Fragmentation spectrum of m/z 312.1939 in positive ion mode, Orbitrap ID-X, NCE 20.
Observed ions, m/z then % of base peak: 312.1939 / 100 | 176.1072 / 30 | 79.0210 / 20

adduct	[M+Na]+
formula	C18H27NO2
groups	amide; alcohol; benzene ring; piperidine
smiles	CC(C)C(O)CC(=O)N1CCC(Cc2ccccc2)CC1
